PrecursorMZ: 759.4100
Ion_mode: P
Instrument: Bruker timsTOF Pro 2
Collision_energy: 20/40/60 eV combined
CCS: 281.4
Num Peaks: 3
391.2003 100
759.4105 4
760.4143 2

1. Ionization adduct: [2M+Na]+
2. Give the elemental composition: C22H28N2O3
3. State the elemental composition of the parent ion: C44H56N4NaO6+
